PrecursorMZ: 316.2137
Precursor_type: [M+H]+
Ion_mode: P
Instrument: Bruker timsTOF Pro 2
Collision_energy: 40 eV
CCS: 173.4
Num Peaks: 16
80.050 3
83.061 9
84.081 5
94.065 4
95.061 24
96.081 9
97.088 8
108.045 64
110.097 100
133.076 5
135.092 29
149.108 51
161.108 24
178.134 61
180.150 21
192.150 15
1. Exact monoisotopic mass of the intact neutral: 315.2059
2. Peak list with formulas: 180.150 C10H18N3+; 178.134 C10H16N3+; 161.108 C10H13N2+; 149.108 C9H13N2+; 135.092 C8H11N2+; 110.097 C7H12N+; 108.045 C6H6NO+; 95.061 C5H7N2+
3. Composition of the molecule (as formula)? C17H25N5O
4. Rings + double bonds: 8
5. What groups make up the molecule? amide, tertiary amine, piperidine, pyrazole
6. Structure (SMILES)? Cc1cc[nH]c1C(=O)NCC1CCCN(C)C1c1ccnn1C
